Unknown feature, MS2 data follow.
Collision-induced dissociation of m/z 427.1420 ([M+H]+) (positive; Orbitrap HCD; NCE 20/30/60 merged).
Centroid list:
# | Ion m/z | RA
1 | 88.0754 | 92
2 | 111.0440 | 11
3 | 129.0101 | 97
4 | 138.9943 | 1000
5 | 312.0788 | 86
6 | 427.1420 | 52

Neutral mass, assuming [M+H]+: 427.1420 - 1.0073 = 426.1347 Da.
Of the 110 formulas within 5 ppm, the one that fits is C23H23ClN2O4 (+0.2 ppm, RDBE 13).
Here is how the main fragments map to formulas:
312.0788 C18H15ClNO2+, loss of C5H9NO2
138.9943 C7H4ClO+, loss of C16H20N2O3
88.0754 C4H10NO+, loss of C19H14ClNO3
With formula C23H23ClN2O4, the structure that explains the spectrum is COc1ccc2c(c1)c(CC(=O)N1CCOCC1)c(C)n2C(=O)c1ccc(Cl)cc1.
